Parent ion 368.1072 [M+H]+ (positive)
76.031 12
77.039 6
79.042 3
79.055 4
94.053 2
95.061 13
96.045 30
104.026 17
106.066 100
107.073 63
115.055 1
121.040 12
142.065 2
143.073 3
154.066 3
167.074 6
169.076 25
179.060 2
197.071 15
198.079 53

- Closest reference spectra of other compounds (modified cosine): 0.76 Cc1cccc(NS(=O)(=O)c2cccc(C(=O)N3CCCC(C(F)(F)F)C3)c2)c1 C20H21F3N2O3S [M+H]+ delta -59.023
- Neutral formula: C19H17N3O3S
- Key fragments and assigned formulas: 198.079 C12H10N2O+; 197.071 C12H9N2O+; 169.076 C11H9N2+; 107.073 C7H9N+; 106.066 C7H8N+
- Class-specific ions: 77.039 = phenyl
- Suggested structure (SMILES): c1cc(C)ccc1NS(=O)(=O)c1cccc(C(=O)Nc2cccnc2)c1
- Instrument: Bruker timsTOF Pro 2
- Collision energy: 60 eV
- CCS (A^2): 191.5
